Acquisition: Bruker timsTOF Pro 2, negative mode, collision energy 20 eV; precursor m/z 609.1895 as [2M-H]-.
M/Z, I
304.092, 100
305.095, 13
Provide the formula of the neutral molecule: C12H14F3N3O3
